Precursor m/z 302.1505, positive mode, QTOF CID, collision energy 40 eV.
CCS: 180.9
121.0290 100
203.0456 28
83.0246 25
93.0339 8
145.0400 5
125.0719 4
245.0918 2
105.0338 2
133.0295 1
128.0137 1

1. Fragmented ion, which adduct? [M+H]+
2. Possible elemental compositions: C9H25ClN5O2P (-0.7 ppm), C11H22F3N3OS (-1.1 ppm), C16H19N3O3 (+1.9 ppm), C13H26ClF2NS (-3.4 ppm), C9H24FN5OS2 (+8.6 ppm); 30 CHNOPSFCl formulas within 10 ppm
3. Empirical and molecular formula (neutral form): C16H19N3O3
4. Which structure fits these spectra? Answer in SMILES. CC(C)c1noc(COc2ccc(C(=O)NC3CC3)cc2)n1
